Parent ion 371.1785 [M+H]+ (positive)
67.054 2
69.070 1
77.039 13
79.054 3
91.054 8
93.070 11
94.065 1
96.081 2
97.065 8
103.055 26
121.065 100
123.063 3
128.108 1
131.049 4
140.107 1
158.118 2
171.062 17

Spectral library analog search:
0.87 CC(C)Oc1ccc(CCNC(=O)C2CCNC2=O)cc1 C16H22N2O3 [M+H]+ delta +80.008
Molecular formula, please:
C18H24F2N2O4
Annotated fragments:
171.062 C9H9F2O+; 121.065 C8H9O+; 103.055 C8H7+; 93.070 C7H9+; 77.039 C6H5+
Any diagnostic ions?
91.054 = benzyl/tropylium, 77.039 = phenyl
Which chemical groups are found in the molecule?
urea; benzene ring; morpholine
Name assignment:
N-{1-[4-(difluoromethoxy)phenyl]ethyl}-1,9-dioxa-4-azaspiro[5.5]undecane-4-carboxamide
Suggested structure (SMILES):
CC(NC(=O)N1CCOC2(CCOCC2)C1)c1ccc(OC(F)F)cc1
Instrument:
Bruker timsTOF Pro 2
Energy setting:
60 eV
Collision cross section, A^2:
189.1
